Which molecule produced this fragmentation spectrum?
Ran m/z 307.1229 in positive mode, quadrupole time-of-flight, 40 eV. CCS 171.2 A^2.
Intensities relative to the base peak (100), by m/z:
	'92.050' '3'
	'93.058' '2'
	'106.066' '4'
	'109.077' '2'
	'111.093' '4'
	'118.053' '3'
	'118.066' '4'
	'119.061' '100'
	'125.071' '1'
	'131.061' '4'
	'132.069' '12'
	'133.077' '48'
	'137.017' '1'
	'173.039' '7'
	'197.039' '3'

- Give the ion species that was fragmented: [M+H]+
- So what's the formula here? C14H18N4O2S
- Give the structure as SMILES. Cc1nn(C)c(C)c1S(=O)(=O)Nc1cccnc1C1CC1
- What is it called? N-(2-cyclopropylpyridin-3-yl)-1,3,5-trimethyl-1H-pyrazole-4-sulfonamide
